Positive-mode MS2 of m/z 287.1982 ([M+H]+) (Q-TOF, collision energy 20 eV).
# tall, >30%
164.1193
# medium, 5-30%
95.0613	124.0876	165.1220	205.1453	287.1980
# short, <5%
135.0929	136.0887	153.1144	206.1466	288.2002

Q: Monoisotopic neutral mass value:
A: 286.1906
Q: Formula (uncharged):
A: C15H22N6
Q: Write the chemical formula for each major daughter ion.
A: 205.1453 C11H17N4+; 164.1193 C9H14N3+; 124.0876 C6H10N3+
Q: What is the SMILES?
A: Cc1nnc(CN2CCCC2c2cnn(C)c2)n1C1CC1
